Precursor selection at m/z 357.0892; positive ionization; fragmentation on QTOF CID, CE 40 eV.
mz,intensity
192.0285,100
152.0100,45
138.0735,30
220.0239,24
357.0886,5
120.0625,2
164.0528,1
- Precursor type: [M+H]+
- Formula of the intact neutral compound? C16H15F3N2O2S
- Moieties: amide, benzene ring, morpholine, thiazole, aryl fluoride
- Propose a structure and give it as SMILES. O=C(Cc1nc(-c2ccc(F)cc2)cs1)N1CCOC(C(F)F)C1
